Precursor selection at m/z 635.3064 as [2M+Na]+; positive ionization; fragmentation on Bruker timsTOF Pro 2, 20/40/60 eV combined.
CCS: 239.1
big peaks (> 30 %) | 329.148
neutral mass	306.1580
formula	C16H22N2O4
